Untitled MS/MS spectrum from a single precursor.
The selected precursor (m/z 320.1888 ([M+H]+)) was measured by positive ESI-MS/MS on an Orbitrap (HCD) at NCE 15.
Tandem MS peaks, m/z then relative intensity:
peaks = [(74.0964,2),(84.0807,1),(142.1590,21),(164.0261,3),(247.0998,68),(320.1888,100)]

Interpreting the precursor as [M+H]+ gives M = 320.1888 - 1.0073, i.e. 319.1815 Da.
5 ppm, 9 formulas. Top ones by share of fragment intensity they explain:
C18H26ClN3 0.0 ppm, 100%
C15H29NO4S -0.6 ppm, 97%
C8H24ClF2N9 +1.2 ppm, 73%
C13H23F2N5O2 -1.4 ppm, 97%
Selected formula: C18H26ClN3 (error 0.0 ppm, RDBE 7).
Proposed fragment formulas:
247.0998 C14H16ClN2+, loss of diethylamine (C4H11N)
142.1590 C9H20N+, loss of C9H7ClN2
Annotation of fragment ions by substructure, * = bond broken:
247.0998 *CCCC(C)Nc1ccnc2cc(Cl)ccc12
142.1590 *C(C)CCCN(CC)CC
Superclass/class: Aminoquinolines and derivatives
Verdict: Chloroquine, formula C18H26ClN3, SMILES CCN(CC)CCCC(C)Nc1ccnc2cc(Cl)ccc12.
